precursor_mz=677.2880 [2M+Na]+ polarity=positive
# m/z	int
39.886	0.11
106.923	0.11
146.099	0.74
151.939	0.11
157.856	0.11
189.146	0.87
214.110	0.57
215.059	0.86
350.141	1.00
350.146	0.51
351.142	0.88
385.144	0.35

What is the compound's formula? C16H25NO4S. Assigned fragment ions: 350.141 C16H25NNaO4S+. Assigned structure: COc1ccccc1S(=O)(=O)NCCOC1CCCCCC1. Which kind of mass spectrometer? Bruker timsTOF Pro 2. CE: 60 eV. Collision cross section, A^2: 245.8.
